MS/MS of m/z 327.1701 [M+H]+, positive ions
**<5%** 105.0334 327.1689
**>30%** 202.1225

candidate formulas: C19H22N2O3 (-0.7 ppm), C14H23ClN6O (+2.0 ppm), C14H22F4N2O2 (+3.3 ppm), C14H25F3N2OS (-3.5 ppm), C16H23FN2O4 (-4.2 ppm); 19 CHNOPSFCl formulas within 5 ppm
formula: C19H22N2O3
fragments: 202.1225 C13H16NO+; 105.0334 C7H5O+
smiles: COc1cccc(OCC2CCCN(C(=O)c3ccccc3)C2)n1
instrument: Orbitrap ID-X
collision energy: 15% (normalized)
